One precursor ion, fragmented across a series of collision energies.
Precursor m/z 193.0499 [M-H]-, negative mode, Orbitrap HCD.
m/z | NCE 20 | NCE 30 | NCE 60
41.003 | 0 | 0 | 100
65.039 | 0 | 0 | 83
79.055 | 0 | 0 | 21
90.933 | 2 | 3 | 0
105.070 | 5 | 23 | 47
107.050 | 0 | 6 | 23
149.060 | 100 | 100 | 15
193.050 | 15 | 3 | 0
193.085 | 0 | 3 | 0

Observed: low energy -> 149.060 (C9H9O2-) base peak; high energy -> 41.003 (C2HO-) base peak.
1. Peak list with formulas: 149.060 C9H9O2-; 107.050 C7H7O-; 105.070 C8H9-; 79.055 C6H7-; 65.039 C5H5-; 41.003 C2HO-
2. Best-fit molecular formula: C10H10O4
3. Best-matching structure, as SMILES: O=C(O)CC1COc2cc(O)ccc21
